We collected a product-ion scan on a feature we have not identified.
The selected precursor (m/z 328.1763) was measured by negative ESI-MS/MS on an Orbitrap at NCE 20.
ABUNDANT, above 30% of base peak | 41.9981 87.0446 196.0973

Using [M-H]-, the arithmetic 328.1763 + 1.0073 gives 329.1836 Da for M.
formula_candidates=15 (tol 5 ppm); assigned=C16H27NO6; error=-0.8 ppm; rdbe=4
Here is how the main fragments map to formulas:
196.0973 C10H14NO3-, loss of C6H12O3
87.0446 C4H7O2-, loss of C12H19NO4
41.9981 CNO-, loss of C15H26O5; cyanate
Is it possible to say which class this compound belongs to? Amino acids, peptides, and analogues
This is Gabapentin enacarbil (C16H27NO6): CC(OC(=O)NCC1(CC(=O)O)CCCCC1)OC(=O)C(C)C
